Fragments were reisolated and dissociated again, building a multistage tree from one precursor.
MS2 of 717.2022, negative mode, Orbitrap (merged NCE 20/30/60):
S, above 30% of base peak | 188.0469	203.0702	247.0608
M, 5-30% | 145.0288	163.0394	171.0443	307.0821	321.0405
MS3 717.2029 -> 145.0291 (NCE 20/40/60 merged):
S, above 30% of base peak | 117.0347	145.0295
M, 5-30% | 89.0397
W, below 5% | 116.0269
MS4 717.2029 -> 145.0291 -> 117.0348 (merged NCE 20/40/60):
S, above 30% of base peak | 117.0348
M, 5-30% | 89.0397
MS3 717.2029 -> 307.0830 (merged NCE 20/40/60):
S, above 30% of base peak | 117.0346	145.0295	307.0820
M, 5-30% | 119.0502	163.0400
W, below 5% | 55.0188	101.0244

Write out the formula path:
C34H37O17- -(C25H32O15)-> C9H5O2- -(CO)-> C8H5O-
C34H37O17- -(C19H22O10)-> C15H15O7-
State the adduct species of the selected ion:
[M-H]-
What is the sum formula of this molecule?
C34H38O17
Molecular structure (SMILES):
COc1cc(-c2c(C)cc(OC3OC(CO)C(O)C(O)C3O)cc2OC2OC(CO)C(O)C(O)C2OC(=O)C=Cc2ccc(O)cc2)oc(=O)c1
What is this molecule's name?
Aloenin B
